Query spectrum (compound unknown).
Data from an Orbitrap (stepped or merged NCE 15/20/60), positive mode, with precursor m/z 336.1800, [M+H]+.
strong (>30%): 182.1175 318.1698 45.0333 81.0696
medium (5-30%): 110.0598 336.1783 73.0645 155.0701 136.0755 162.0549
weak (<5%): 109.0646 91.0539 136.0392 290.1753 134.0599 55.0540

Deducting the [M+H]+ adduct from the precursor gives 336.1800 - 1.0073 = 335.1727 Da.
Accurate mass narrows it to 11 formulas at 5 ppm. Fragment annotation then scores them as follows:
C16H27F2NO2S -1.0 ppm, 96%
C12H26N5O4P +1.4 ppm, 70%
C18H25NO5 -1.6 ppm, 100%
C11H22FN7O4 +3.0 ppm, 70%
C11H25N7O3S -3.7 ppm, 96%
On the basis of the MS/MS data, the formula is C18H25NO5 (-1.6 ppm; 7 rings and double bonds).
The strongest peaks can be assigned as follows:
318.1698 C18H24NO4+, loss of water (H2O)
182.1175 C10H16NO2+, loss of C8H10O3
162.0549 C9H8NO2+, loss of C9H18O3
155.0701 C8H11O3+, loss of C10H15NO2
136.0755 C8H10NO+, loss of C10H16O4
110.0598 C6H8NO+, loss of C12H18O4
81.0696 C6H9+, loss of C12H17NO5
73.0645 C4H9O+, loss of C14H17NO4
45.0333 C2H5O+, loss of C16H21NO4
Pretty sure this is CCOCCOc1cccc(NC(=O)C2CCCCC2C(=O)O)c1 - formula checks out as C18H25NO5.
